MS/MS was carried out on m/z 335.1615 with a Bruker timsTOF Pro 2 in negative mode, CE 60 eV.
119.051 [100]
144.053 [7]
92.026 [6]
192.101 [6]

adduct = [M-H]-
formula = C17H24N2O5
rdbe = 7
smiles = CCOc1ccc(CC(CNC(=O)C2COCCO2)C(N)=O)cc1
